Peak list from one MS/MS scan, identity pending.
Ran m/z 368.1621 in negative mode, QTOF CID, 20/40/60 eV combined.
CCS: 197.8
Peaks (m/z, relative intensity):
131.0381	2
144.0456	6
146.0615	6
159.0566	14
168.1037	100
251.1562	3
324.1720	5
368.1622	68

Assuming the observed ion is [M-H]-, M is 368.1621 + 1.0073 = 369.1694 Da.
68 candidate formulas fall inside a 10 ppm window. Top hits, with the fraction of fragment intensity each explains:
C20H23N3O4 +1.4 ppm, 100%
C14H24N7O3P +4.2 ppm, 100%
C13H20FN9O3 +5.6 ppm, 100%
Equal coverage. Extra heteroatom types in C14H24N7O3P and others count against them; C20H23N3O4 stands (+1.4 ppm, RDBE 11).
Can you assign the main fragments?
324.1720 C19H22N3O2-, loss of carbon dioxide (CO2)
168.1037 C9H14NO2-, loss of C11H8N2O2
159.0566 C9H7N2O-, loss of C11H15NO3
146.0615 C9H8NO-, loss of C11H14N2O3
144.0456 C9H6NO-, loss of C11H16N2O3
Which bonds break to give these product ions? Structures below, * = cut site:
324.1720 *C1CC2CCCCC2N1C(=O)Cn1nc(C)c2ccccc2c1=O
168.1037 *N1C(C(=O)O)CC2CCCCC21
159.0566 *n1nc(C)c2ccccc2c1=O
With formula C20H23N3O4, the structure that explains the spectrum is Cc1nn(CC(=O)N2C(C(=O)O)CC3CCCCC32)c(=O)c2ccccc12.
